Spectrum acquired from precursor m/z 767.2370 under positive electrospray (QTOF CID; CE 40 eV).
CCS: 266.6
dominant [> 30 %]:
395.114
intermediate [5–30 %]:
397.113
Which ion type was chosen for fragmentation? [2M+Na]+. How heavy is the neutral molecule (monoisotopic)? 372.1241. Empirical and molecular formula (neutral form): C20H21ClN2O3.
